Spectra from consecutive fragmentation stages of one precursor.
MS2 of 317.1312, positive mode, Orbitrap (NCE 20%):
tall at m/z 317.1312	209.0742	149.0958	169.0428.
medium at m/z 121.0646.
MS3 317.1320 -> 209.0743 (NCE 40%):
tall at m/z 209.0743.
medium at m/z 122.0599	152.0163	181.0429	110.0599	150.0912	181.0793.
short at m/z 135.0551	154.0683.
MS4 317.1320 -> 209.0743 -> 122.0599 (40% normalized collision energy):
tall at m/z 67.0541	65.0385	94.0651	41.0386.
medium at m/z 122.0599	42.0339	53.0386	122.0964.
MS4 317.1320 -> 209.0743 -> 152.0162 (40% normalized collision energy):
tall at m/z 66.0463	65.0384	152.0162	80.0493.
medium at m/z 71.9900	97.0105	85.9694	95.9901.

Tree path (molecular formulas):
C17H21N2O2S+ -(C7H8O)-> C10H13N2OS+ -(C3H7N)-> C7H6NOS+
{"adduct": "[M+H]+", "formula": "C17H20N2O2S", "smiles": "Cc1ccc(OCCCSc2nc(=O)c3c([nH]2)CCC3)cc1"}
